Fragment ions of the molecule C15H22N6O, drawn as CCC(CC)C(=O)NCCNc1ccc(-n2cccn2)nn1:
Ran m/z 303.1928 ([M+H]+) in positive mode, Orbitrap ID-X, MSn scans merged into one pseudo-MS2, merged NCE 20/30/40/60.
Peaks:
```
71.085(89)
92.037(72)
120.055(107)
142.123(446)
162.077(71)
188.093(1000)
205.120(205)
303.193(299)
```
